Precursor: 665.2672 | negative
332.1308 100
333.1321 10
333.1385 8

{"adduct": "[2M-H]-", "formula": "C18H20FNO4", "instrument": "Bruker timsTOF Pro 2", "collision_energy": "20 eV", "ccs": "255.8"}
